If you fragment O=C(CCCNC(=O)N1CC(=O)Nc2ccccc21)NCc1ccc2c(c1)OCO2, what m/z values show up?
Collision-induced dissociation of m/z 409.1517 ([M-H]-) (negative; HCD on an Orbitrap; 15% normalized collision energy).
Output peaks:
41.998	29 (CNO-)
84.045	61 (C4H6NO-)
147.055	100 (C8H7N2O-)
261.087	33 (C13H13N2O4-)
409.150	3 (C21H21N4O5-)
